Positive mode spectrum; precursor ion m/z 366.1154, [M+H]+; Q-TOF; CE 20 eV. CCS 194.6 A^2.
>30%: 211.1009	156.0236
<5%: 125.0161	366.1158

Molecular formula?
C16H20ClN5OS
Rings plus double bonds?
9
Notes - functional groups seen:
tertiary amine, urea, benzene ring, piperazine, aryl chloride
Translate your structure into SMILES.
c1cc(CN2CCN(C(=O)Nc3nnc(CC)s3)CC2)ccc1Cl
